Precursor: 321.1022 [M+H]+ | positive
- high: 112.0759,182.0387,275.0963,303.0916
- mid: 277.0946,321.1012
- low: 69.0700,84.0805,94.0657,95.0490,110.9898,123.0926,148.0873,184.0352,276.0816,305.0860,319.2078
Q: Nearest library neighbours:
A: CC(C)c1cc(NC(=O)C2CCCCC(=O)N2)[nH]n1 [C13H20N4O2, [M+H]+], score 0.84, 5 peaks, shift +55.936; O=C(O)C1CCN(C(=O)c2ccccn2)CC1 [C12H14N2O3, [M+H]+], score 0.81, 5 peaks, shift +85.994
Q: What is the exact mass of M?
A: 320.0943
Q: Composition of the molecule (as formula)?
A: C14H16N4O3S
Q: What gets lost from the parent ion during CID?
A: H2O (water) to 303.0916; CH3NO (formamide (or NH3 + CO)) to 276.0816
Q: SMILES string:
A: O=C1CCCCC(C(=O)NCc2noc(-c3cccs3)n2)N1
Q: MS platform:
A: Bruker timsTOF Pro 2
Q: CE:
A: 20 eV
Q: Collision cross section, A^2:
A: 183.8
